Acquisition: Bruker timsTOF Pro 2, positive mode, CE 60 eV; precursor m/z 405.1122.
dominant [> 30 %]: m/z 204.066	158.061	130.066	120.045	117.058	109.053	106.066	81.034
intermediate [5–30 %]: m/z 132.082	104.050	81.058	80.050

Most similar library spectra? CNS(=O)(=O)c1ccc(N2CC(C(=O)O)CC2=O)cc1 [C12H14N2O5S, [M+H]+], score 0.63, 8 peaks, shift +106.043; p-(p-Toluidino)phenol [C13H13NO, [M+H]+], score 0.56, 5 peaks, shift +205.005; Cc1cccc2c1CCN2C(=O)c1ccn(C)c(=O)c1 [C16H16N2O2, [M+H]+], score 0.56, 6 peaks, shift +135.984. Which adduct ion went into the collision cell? [M+H]+. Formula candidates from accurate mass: C19H26ClFO2S2 (+0.6 ppm), C19H20N2O6S (+1.8 ppm), C16H27ClF2O3S2 (-2.2 ppm), C20H13F5N4 (-2.8 ppm); 202 CHNOPSFCl formulas within 10 ppm. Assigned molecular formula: C19H20N2O6S. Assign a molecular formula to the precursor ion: C19H21N2O6S+. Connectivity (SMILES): CCOc1cccc(NS(=O)(=O)c2ccc(N3CC(C(=O)O)CC3=O)cc2)c1. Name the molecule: 1-{4-[(3-ethoxyphenyl)sulfamoyl]phenyl}-5-oxopyrrolidine-3-carboxylic acid.
